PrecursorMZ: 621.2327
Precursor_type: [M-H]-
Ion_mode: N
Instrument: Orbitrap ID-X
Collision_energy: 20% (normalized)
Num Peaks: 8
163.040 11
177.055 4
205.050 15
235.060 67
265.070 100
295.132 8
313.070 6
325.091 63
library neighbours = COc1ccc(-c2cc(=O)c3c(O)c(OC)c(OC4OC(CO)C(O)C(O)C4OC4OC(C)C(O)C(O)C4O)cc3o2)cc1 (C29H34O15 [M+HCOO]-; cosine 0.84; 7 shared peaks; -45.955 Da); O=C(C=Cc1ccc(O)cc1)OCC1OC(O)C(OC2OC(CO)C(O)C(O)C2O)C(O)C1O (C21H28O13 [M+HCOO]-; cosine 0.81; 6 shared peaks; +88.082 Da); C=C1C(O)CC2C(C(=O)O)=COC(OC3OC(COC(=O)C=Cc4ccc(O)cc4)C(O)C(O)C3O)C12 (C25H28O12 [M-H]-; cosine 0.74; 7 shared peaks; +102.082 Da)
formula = C34H38O11
fragments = 325.091 C15H17O8-; 313.070 C17H13O6-; 295.132 C19H19O3-; 265.070 C13H13O6-; 235.060 C12H11O5-; 205.050 C11H9O4-; 177.055 C10H9O3-; 163.040 C9H7O3-
class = Phenylpropanoids and polyketides > Diarylheptanoids > Linear diarylheptanoids
groups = ester, ketone, phenol, alcohol, glycoside, benzene ring
smiles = O(C(CCc1ccc(O)cc1)CC(=O)CCc1ccc(O)cc1)C1OC(COC(=O)C=Cc2ccc(O)cc2)C(O)C(O)C1O
